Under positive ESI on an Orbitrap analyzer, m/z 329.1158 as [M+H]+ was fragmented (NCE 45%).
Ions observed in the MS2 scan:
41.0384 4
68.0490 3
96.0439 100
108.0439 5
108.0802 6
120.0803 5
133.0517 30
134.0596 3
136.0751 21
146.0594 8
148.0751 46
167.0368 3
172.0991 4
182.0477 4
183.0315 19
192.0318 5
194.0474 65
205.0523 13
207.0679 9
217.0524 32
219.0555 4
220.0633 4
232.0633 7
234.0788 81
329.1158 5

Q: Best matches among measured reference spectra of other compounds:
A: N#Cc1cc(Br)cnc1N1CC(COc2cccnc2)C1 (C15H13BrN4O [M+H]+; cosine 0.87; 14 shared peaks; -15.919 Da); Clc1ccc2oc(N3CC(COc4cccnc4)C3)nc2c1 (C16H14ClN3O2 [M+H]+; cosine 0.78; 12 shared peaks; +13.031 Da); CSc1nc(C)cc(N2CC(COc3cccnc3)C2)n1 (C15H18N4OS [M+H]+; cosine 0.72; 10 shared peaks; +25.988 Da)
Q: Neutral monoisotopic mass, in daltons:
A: 328.1091
Q: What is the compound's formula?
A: C17H17ClN4O
Q: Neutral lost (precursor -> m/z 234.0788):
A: C5H5NO
Q: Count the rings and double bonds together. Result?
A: 11
Q: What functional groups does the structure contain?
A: nitrile, pyridine, aryl chloride
Q: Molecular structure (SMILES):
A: Cc1nc(N2CC(COc3cccnc3)C2)c(C#N)c(C)c1Cl
